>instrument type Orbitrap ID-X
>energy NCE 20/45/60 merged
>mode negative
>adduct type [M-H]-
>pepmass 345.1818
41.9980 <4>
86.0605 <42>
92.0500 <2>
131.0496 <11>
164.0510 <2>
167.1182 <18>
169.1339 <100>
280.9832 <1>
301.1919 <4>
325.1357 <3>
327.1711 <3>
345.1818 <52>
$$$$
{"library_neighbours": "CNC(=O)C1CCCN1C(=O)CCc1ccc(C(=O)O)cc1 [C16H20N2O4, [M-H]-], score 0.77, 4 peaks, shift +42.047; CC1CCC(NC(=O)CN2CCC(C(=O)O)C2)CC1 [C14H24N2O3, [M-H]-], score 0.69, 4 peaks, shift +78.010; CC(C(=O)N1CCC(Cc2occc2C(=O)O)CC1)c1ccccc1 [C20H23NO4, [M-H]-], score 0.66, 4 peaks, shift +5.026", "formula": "C19H26N2O4", "fragments": "327.1711 C19H23N2O3-; 301.1919 C18H25N2O2-; 169.1339 C9H17N2O-; 167.1182 C9H15N2O-; 131.0496 C9H7O-; 86.0605 C4H8NO-; 41.9980 CNO-", "smiles": "CC(C)C(=O)NC1CCCN(C(=O)CCc2ccccc2C(=O)O)C1", "name": "2-{3-[3-(2-methylpropanamido)piperidin-1-yl]-3-oxopropyl}benzoic acid"}
